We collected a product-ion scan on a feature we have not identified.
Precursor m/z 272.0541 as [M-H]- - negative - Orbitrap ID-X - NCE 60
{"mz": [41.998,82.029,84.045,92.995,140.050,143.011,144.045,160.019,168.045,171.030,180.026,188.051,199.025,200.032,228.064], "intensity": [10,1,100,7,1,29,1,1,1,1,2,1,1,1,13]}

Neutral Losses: CO2 (carbon dioxide) to 228.064
Formula: C12H10F3NO3
Smiles: O=C(O)c1cc(N2CCCC2=O)cc(C(F)(F)F)c1
